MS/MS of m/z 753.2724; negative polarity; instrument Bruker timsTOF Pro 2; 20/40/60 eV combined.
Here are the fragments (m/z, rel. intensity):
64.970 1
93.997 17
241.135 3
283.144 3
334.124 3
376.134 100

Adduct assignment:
[2M-H]-
Neutral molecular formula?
C18H23N3O4S
Best-matching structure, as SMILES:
CNS(=O)(=O)c1cc(C(=O)N2CCCCCC2c2ccncc2)c(C)o1
Which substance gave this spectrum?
N,5-dimethyl-4-[2-(pyridin-4-yl)azepane-1-carbonyl]furan-2-sulfonamide
